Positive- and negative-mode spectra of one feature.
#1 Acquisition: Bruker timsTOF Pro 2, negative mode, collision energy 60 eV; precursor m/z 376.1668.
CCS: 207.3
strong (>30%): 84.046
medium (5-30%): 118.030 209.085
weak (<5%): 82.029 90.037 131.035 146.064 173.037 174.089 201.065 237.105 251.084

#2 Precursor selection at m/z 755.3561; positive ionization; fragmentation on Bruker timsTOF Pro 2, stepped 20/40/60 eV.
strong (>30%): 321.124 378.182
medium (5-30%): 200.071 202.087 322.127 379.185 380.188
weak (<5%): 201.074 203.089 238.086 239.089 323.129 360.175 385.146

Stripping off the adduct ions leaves 377.1741 from 376.1668 as [M-H]-; 377.1744 from 755.3561 as [2M+H]+.
FORMULA	C22H23N3O3
FRAGMENTS	from the [2M+H]+ precursor, 378.182 C22H24N3O3+, 321.124 C19H17N2O3+, 238.086 C15H12NO2+, 202.087 C12H12NO2+, 200.071 C12H10NO2+
SMILES	O=C(Nc1cccc(C(=O)NC2CC2)c1)c1cccc(CN2CCCC2=O)c1
